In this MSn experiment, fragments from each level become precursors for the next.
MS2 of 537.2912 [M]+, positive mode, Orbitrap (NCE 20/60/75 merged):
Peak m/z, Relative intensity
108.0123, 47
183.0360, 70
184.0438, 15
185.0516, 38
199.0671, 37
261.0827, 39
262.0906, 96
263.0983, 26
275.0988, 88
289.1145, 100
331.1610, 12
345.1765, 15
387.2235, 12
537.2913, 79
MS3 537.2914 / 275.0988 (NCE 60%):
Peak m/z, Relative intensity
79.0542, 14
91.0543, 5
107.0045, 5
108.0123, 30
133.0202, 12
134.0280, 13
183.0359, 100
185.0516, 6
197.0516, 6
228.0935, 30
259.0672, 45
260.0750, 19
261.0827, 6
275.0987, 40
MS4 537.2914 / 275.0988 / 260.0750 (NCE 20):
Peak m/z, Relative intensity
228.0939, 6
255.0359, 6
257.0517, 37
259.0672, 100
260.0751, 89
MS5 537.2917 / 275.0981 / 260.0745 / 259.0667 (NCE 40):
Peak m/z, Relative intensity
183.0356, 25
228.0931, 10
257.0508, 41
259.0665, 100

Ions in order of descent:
C36H42O2P+, minus C17H26O2 gives C19H16P+, minus CH3 gives C18H13P+, minus H gives C18H12P+
1. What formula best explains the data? C36H42O2P+
2. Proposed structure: CC1=C(C)C(=O)C(CCCCCCCCCC[P+](c2ccccc2)(c2ccccc2)c2ccccc2)=CC1=O
3. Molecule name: SKQ-1 ion
